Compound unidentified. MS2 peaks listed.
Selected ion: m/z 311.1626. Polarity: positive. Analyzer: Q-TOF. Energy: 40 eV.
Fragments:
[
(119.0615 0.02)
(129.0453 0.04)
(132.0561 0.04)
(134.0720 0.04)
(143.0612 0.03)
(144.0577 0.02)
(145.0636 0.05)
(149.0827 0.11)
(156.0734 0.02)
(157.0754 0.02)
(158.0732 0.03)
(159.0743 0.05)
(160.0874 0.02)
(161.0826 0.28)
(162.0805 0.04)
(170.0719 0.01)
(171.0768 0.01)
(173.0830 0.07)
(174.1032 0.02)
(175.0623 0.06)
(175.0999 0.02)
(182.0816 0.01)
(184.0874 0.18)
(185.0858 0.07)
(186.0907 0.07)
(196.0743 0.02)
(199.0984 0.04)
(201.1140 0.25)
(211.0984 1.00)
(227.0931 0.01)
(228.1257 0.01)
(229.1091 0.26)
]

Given [M+H]+, one obtains M = 311.1626 - 1.0073 = 310.1553 Da.
Mass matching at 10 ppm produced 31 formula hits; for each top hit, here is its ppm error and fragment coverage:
C13H19FN6O2 -0.1 ppm, 43%
C16H18N6O +3.6 ppm, 93%
C12H23FN2O6 +4.2 ppm, 47%
C11H18F4N6 +7.8 ppm, 50%
C15H22N2O5 +7.9 ppm, 48%
For C16H18N6O, m/z 144.0577 corresponds to C8H6N3+; C11H18F4N6 offers no such fragment.
Most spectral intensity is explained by C16H18N6O; it sits at +3.6 ppm with RDBE 11.
Product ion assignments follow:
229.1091 C12H13N4O+, loss of C4H6N2
201.1140 C11H13N4+, loss of C5H6N2O
199.0984 C11H11N4+, loss of C5H8N2O
184.0874 C11H10N3+, loss of C5H9N3O
173.0830 C9H9N4+, loss of C7H10N2O
161.0826 C8H9N4+, loss of C8H10N2O
149.0827 C7H9N4+, loss of C9H10N2O
134.0720 C7H8N3+, loss of C9H11N3O
129.0453 C8H5N2+, loss of C8H14N4O
Fragmentation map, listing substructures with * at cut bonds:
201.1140 *C1CCN(c2nnc(C)c(C)c2C#N)C1
199.0984 *C1CCN(c2nnc(C)c(C)c2C#N)C1
149.0827 *N(*)c1nnc(C)c(C)c1C#N
134.0720 *c1nnc(C)c(C)c1C#N
Here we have 3-[3-(3-cyclopropyl-1,2,4-oxadiazol-5-yl)pyrrolidin-1-yl]-5,6-dimethylpyridazine-4-carbonitrile, C16H18N6O, whose SMILES is Cc1nnc(N2CCC(c3nc(C4CC4)no3)C2)c(C#N)c1C.
Spatial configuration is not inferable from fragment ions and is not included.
